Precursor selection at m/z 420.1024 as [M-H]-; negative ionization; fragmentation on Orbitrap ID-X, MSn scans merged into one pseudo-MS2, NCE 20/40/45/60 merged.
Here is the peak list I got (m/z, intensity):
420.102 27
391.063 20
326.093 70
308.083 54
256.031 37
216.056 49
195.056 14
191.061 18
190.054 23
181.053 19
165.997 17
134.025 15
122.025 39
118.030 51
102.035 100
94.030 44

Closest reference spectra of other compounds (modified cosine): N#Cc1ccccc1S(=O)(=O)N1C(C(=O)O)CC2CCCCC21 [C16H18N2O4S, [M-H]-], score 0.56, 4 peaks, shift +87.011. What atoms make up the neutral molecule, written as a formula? C22H19N3O4S. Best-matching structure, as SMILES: CCOc1ccccc1NC(=O)c1cccc(NS(=O)(=O)c2ccc(C#N)cc2)c1.
